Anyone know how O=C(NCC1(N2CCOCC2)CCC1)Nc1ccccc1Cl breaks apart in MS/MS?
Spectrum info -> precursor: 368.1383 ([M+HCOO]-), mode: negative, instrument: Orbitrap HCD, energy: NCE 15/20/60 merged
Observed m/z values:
dominant (> 30 %) | 44.9977, 126.0109 [C6H5ClN-], 322.1328 [C16H21ClN3O2-]
intermediate (5–30 %) | 90.0341
